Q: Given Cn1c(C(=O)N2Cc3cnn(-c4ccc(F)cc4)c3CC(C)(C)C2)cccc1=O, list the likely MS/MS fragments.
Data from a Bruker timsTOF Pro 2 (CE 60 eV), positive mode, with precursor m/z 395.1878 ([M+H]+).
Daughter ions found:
30-100%	191.082 [C10H11N2O2+],189.083 [C11H10FN2+],174.059 [C10H7FN2+],162.072,110.060 [C6H8NO+],108.045 [C6H6NO+]
5-30%	258.142 [C15H17FN3+],172.056 [C11H7FN+],148.056,146.060,81.058
CCS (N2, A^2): 197.5
